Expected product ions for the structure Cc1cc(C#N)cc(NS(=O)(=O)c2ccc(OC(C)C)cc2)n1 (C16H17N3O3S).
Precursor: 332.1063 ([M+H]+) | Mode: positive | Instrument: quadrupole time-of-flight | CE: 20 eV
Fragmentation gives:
93.0337	3	C6H5O+
109.0288	2
156.9957	62	C6H5O3S+
196.0172	2	C7H6N3O2S+
199.0427	37	C9H11O3S+
224.0823	17
290.0599	15	C13H12N3O3S+
332.1068	100	C16H18N3O3S+
